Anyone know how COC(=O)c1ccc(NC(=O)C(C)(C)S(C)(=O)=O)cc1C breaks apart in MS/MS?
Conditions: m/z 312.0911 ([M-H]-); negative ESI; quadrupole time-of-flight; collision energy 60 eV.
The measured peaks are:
[78.9862|100.0, 106.0093|59.7, 173.0848|41.5, 63.9627|29.4, 105.0005|15.3, 121.0330|15.3, 87.9991|11.4, 132.0452|9.8]
